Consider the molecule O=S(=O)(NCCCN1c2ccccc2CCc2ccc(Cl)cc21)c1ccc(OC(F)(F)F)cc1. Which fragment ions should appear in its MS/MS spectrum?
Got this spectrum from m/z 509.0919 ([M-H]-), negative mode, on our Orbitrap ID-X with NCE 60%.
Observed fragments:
Major, above 30% of base peak: [228.0580]
Moderate, 5-30%: [84.9902, 224.9833]
Minor, below 5%: [64.9697, 239.9942]
